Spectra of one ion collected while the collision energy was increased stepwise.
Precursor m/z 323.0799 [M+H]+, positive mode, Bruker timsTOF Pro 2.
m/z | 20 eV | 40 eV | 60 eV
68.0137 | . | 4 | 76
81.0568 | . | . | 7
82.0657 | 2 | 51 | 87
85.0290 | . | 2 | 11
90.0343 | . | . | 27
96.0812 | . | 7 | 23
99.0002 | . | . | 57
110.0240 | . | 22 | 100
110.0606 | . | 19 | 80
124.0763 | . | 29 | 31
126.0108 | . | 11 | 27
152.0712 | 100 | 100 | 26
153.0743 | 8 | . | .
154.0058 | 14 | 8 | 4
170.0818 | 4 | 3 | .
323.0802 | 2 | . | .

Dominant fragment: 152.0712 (C8H10NO2+) at low energy, 110.0240 (C5H4NO2+) at high energy.
{"formula": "C15H15ClN2O4", "name": "3-chloro-5-[5-methyl-2-(propan-2-yl)-1,3-oxazole-4-amido]benzoic acid", "smiles": "Cc1oc(C(C)C)nc1C(=O)Nc1cc(Cl)cc(C(=O)O)c1"}
